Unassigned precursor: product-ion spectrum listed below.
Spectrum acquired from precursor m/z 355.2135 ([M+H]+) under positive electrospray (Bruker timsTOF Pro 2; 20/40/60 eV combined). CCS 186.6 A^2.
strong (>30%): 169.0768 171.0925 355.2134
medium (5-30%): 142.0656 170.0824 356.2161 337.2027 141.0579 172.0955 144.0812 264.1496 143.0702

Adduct [M+H]+ -> M = 355.2135 - 1.0073 = 354.2062 Da
10 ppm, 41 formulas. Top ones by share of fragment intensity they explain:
C11H28FN8O2P +1.5 ppm, 75%
C20H26N4O2 +1.8 ppm, 86%
C10H24F2N10O2 +3.0 ppm, 69%
C16H22N10 +9.4 ppm, 74%
C25H26N2 -9.5 ppm, 74%
C20H26N4O2 accounts for the largest share of fragment intensity and is selected (+1.8 ppm, RDBE 10).
Diagnostic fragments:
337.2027 C20H25N4O+, loss of water (H2O)
171.0925 C11H11N2+, loss of C9H16N2O2
169.0768 C11H9N2+, loss of C9H18N2O2
142.0656 C10H8N+, loss of C10H19N3O2
141.0579 C10H7N+, loss of C10H20N3O2
Fragmentation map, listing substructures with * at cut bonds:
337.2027 *C1(CC(=O)N(C)C)CCCN(Cc2ccc(-c3ccccn3)nc2)C1
171.0925 *Cc1ccc(-c2ccccn2)nc1
169.0768 *Cc1ccc(-c2ccccn2)nc1
In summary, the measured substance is c1ccnc(-c2ccc(CN3CCCC(O)(CC(=O)N(C)C)C3)cn2)c1, of composition C20H26N4O2.
